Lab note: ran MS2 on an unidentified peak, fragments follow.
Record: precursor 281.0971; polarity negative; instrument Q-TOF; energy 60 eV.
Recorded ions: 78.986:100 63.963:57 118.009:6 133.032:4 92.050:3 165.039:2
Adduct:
[M-H]-
Q: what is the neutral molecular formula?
C13H18N2O3S
Identified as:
1-methanesulfonyl-N-[(3-methylpyridin-4-yl)methyl]cyclobutane-1-carboxamide
Connectivity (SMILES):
c1cc(CNC(=O)C2(S(C)(=O)=O)CCC2)c(C)cn1
